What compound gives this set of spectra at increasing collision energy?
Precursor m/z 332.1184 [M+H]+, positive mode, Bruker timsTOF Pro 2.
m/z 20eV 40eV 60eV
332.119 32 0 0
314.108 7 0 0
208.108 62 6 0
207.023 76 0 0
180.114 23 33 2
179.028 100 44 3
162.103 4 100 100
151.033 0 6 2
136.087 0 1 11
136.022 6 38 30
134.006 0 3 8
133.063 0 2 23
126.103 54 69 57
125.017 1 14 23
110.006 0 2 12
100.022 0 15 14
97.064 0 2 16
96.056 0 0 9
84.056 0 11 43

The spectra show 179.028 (C8H7N2OS+) as the strongest signal at low energy, with 162.103 (C9H12N3+) taking its place at high energy.
Fragments: 207.023 C9H7N2O2S+; 180.114 C9H14N3O+; 179.028 C8H7N2OS+; 162.103 C9H12N3+; 136.087 C7H10N3+; 126.103 C6H12N3+; 125.017 C5H5N2S+; 84.056 C3H6N3+
Formula: C15H17N5O2S
Smiles: CCCc1cc(NC(=O)CCc2nc(-c3ccsc3)no2)n[nH]1
